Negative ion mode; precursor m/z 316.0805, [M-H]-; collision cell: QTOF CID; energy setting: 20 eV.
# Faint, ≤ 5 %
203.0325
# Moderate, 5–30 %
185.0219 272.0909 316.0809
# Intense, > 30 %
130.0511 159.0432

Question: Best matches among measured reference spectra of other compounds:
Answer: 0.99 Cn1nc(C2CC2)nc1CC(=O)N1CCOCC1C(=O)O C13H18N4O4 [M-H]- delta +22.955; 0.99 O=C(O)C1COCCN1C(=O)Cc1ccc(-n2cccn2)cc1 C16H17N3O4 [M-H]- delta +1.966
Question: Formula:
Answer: C14H14F3NO4
Question: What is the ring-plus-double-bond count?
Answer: 7
Question: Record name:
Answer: 4-{2-[3-(trifluoromethyl)phenyl]acetyl}morpholine-3-carboxylic acid
Question: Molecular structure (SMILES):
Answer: O=C(O)C1COCCN1C(=O)Cc1cccc(C(F)(F)F)c1
